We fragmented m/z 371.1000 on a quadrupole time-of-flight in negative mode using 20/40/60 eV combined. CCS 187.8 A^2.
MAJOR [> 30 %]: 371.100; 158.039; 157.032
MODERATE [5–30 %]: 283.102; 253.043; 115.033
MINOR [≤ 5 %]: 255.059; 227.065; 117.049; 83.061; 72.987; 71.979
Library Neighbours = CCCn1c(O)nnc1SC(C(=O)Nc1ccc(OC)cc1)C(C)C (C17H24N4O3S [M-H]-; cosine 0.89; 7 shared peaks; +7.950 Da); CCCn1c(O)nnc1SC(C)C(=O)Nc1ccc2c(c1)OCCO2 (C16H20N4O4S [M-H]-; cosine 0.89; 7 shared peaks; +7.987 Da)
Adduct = [M-H]-
Neutral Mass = 372.1068
Formula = C15H18F2N4O3S
Precursor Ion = C15H17F2N4O3S-
Fragments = 158.039 C5H8N3OS-
Smiles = CCCn1c(O)nnc1SC(C)C(=O)Nc1ccc(OC(F)F)cc1
